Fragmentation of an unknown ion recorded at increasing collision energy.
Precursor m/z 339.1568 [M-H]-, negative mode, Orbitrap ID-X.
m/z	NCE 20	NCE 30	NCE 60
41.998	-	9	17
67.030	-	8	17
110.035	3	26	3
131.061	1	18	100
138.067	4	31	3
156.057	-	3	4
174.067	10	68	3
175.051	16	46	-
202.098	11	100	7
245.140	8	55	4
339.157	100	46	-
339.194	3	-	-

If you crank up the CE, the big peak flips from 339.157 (C17H19N6O2-) to 131.061 (C8H7N2-).
{"fragments": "245.140 C13H17N4O-; 202.098 C11H12N3O-; 174.067 C9H8N3O-; 138.067 C6H8N3O-; 131.061 C8H7N2-; 110.035 C4H4N3O-; 67.030 C3H3N2-; 41.998 CNO-", "formula": "C17H20N6O2", "smiles": "CCN(CCNC(=O)c1ccn[nH]1)C(=O)c1cc(C)cc2cn[nH]c12"}
